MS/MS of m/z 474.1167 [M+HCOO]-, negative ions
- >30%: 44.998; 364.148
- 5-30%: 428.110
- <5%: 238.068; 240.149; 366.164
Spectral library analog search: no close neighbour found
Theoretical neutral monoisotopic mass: 429.1181
Which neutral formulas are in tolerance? C13H22ClF6N5S (-0.9 ppm), C21H23N3O3S2 (+1.0 ppm), C9H21ClF4N9O2P (+1.0 ppm), C15H29Cl2N5OS2 (-1.3 ppm), C20H19N3O8 (+3.0 ppm); 110 CHNOPSFCl formulas within 5 ppm
Q: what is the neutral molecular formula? C21H23N3O3S2
Which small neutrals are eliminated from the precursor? CH2O2 (formic acid from the adduct) to 428.110
Putative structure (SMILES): CC1=C(c2ccccc2)S(=O)(=O)N=C1N1CCCN(C(=O)Cc2cccs2)CC1
Identified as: 1-[4-(4-METHYL-1,1-DIOXIDO-5-PHENYL-3-ISOTHIAZOLYL)-1,4-DIAZEPAN-1-YL]-2-(2-THIENYL)ETHANONE
Instrument: Orbitrap ID-X
Collision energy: 15% (normalized)
